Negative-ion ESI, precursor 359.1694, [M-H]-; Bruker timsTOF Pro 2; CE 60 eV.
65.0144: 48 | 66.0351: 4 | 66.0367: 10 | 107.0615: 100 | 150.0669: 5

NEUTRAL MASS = 360.1762
CANDIDATE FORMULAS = C19H22F2N4O (+1.4 ppm), C15H27F3O6 (+2.0 ppm), C17H30ClN2O2P (+9.3 ppm); 62 CHNOPSFCl formulas within 10 ppm
FORMULA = C19H22F2N4O
FRAGMENTS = 150.0669 C7H8N3O-; 107.0615 C6H7N2-; 65.0144 C3HN2-
GROUPS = amide, tertiary amine, benzene ring, piperidine, pyrazole, aryl fluoride
SMILES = O=C(NC1CCN(Cc2ccc(F)c(F)c2)CC1)c1cc(C2CC2)[nH]n1
